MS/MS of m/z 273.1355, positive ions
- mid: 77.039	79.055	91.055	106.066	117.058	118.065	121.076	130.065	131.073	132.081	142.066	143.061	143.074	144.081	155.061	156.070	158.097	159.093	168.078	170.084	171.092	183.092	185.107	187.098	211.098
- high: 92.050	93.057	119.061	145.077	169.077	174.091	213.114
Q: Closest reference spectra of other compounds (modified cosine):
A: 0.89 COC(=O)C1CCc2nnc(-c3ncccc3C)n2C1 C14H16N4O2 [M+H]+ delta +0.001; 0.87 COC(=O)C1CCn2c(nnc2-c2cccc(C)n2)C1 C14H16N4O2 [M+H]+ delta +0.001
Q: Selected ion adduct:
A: [M+H]+
Q: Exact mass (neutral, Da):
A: 272.1273
Q: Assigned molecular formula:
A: C14H16N4O2
Q: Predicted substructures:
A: ester; methoxy; pyridine
Q: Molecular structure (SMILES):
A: COC(=O)C1CCc2nnc(-c3cccc(C)n3)n2C1
Q: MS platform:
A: Bruker timsTOF Pro 2
Q: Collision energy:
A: 60 eV
